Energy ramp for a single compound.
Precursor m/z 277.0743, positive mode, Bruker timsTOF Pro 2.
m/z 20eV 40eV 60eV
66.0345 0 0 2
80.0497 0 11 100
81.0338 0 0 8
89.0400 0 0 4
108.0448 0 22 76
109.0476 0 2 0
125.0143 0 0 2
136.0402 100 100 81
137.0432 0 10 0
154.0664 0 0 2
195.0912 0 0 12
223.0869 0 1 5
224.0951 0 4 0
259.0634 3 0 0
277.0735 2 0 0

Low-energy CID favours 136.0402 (C7H6NO2+), whereas high-energy CID favours 80.0497 (C5H6N+).
1. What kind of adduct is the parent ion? [M+H]+
2. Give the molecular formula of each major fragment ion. 195.0912 C13H11N2+; 136.0402 C7H6NO2+; 108.0448 C6H6NO+; 80.0497 C5H6N+
3. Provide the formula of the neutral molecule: C14H13ClN2O2
4. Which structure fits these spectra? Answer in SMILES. Cc1ccc(C(=O)Nc2cccc(C)c2Cl)c(=O)[nH]1
